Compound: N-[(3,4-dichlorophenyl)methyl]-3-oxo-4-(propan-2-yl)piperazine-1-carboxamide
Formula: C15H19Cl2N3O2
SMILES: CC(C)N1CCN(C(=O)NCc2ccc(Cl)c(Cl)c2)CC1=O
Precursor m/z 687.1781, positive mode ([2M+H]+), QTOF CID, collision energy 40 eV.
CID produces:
115.1249 (4), 141.1023 (39), 143.1191 (100), 158.9769 (50), 184.1080 (5)
Collision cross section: 238.3
